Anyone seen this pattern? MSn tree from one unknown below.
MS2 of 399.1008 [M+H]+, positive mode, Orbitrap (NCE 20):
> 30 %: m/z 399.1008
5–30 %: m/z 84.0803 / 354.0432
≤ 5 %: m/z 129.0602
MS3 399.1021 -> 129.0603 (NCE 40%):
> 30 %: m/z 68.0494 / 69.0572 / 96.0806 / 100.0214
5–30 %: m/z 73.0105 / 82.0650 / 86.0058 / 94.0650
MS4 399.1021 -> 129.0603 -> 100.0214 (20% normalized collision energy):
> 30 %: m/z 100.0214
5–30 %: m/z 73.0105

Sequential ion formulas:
C15H22F3N2O3S2+ -(C9H11F3NO3S)-> C6H11NS+ -(C2H5)-> C4H6NS+
Candidate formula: C15H21F3N2O3S2
Connectivity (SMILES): CN(C)CC1CSCCCN1S(=O)(=O)c1ccc(OC(F)(F)F)cc1
